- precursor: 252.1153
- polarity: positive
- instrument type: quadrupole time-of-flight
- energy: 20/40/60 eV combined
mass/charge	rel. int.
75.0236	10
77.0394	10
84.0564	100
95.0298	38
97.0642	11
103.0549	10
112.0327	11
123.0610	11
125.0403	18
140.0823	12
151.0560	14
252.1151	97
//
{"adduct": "[M+H]+", "formula": "C12H14FN3O2", "smiles": "Cc1cn(CC(O)COc2ccc(F)cc2)nn1"}
